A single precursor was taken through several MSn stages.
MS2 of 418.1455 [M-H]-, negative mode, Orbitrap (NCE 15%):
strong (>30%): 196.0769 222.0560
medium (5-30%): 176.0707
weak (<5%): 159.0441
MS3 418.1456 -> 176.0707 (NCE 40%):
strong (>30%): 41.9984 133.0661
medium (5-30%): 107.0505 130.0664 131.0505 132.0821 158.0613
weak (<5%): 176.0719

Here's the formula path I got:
C25H21FNO4- -(C15H11FO2)-> C10H10NO2-
1. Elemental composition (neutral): C25H22FNO4
2. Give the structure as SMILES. CC(Cc1ccccc1F)(NC(=O)OCC1c2ccccc2-c2ccccc21)C(=O)O
